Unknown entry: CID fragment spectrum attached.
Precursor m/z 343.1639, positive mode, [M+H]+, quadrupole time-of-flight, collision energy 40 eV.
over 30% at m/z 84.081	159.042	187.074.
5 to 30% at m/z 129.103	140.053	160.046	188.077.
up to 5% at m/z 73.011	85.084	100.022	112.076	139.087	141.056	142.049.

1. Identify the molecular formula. C17H21F3N2O2
2. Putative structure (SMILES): CC(C)(C(=O)NC1CCCCNC1=O)c1cccc(C(F)(F)F)c1
